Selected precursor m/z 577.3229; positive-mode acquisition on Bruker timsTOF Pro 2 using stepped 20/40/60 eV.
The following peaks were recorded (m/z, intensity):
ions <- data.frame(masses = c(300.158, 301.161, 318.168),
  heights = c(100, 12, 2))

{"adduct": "[2M+Na]+", "formula": "C16H23NO3", "fragments": "300.158 C16H23NNaO3+", "rdbe": "6"}
